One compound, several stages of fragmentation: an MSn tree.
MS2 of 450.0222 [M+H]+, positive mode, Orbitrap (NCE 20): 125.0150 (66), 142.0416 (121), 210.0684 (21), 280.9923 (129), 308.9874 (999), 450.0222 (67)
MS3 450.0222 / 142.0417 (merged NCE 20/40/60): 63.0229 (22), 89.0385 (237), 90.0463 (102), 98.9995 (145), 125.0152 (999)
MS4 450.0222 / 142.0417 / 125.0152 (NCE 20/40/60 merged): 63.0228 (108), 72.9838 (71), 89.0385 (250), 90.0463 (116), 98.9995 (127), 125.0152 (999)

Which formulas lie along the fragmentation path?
C19H18BrClN3O3+, minus C12H9BrN2O3 gives C7H9ClN+, minus H3N gives C7H6Cl+
Question: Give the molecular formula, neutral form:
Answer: C19H17BrClN3O3
Question: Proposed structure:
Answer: O=C(CCCn1c(=O)[nH]c2ccc(Br)cc2c1=O)NCc1cccc(Cl)c1
